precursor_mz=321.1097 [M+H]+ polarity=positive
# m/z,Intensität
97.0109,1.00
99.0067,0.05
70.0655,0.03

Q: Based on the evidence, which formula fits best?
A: C16H20N2OS2
Q: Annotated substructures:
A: amide, primary amine, thiophene
Q: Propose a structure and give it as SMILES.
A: NC1(CC(=O)N(Cc2cccs2)Cc2cccs2)CCC1
Q: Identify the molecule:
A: 2-(1-aminocyclobutyl)-N,N-bis[(thiophen-2-yl)methyl]acetamide
Q: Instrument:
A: Bruker timsTOF Pro 2
Q: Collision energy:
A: 40 eV
Q: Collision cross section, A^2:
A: 174.7
